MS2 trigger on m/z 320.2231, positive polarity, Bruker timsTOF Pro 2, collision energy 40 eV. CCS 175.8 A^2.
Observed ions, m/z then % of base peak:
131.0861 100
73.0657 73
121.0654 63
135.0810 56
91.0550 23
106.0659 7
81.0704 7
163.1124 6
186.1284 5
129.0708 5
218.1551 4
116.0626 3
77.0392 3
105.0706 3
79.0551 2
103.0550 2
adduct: [M+H]+
neutral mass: 319.2147
precursor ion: C19H30NO3+
fragments: 186.1284 C13H16N+, 163.1124 C11H15O+, 131.0861 C10H11+, 121.0654 C8H9O+, 106.0659 C7H8N+, 91.0550 C7H7+, 81.0704 C6H9+, 73.0657 C4H9O+
diagnostic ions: 91.0550 = benzyl/tropylium; 77.0392 = phenyl
formula: C19H29NO3
rdbe: 6
groups: ester; methoxy; secondary amine; benzene ring
smiles: COC(=O)C(C)(C)C(NC1CCC(OC)CC1)c1ccccc1
